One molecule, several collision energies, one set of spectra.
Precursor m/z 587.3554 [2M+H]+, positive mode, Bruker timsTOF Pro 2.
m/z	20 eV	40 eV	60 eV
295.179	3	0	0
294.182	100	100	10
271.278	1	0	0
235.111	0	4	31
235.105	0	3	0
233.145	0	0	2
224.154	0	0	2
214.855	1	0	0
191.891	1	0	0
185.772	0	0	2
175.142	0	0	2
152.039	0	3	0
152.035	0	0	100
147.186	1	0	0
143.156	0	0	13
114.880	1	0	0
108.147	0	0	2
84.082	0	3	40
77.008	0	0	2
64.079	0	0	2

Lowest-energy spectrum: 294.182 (C15H24N3O3+) on top. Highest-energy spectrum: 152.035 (C7H6NO3+) on top.
- Main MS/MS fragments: 294.182 C15H24N3O3+, 152.035 C7H6NO3+, 143.156 C8H19N2+, 84.082 C5H10N+
- Formula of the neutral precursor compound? C15H23N3O3
- Name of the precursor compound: 4-methoxy-5-{3-[(propan-2-yl)amino]piperidine-1-carbonyl}-1,2-dihydropyridin-2-one
- Putative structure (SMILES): COc1cc(=O)[nH]cc1C(=O)N1CCCC(NC(C)C)C1
